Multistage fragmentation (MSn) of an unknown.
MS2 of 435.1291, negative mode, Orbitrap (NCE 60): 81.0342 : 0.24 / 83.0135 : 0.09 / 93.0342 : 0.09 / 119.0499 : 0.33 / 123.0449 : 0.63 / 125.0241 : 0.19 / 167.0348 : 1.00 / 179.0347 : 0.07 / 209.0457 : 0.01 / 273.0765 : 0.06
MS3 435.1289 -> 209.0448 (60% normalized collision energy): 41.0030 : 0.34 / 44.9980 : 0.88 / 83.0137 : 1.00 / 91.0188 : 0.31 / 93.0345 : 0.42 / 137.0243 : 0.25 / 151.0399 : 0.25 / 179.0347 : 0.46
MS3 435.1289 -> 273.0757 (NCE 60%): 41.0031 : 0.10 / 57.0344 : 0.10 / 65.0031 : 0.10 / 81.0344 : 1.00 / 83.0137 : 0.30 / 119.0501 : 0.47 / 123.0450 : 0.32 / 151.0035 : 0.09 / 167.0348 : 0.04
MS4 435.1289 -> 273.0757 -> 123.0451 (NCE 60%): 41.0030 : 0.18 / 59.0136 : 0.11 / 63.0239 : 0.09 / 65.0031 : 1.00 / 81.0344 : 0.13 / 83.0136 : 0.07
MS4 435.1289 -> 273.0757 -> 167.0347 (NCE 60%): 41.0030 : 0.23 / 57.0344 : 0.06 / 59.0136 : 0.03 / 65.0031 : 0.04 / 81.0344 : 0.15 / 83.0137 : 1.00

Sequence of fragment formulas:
C21H23O10- -(C11H14O5)-> C10H9O5-
C21H23O10- -(C6H10O5)-> C15H13O5- -(C8H6O3)-> C7H7O2-
C21H23O10- -(C6H10O5)-> C15H13O5- -(C7H6O)-> C8H7O4-
Anyone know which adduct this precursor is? [M-H]-. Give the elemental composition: C21H24O10. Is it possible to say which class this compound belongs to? Phenylpropanoids and polyketides > Flavonoids > Flavonoid glycosides. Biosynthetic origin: Shikimates and Phenylpropanoids > Flavonoids. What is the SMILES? O=C(CCc1ccc(O)cc1)c1c(O)cc(OC2OC(CO)C(O)C(O)C2O)cc1O. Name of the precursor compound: Trilobatin.
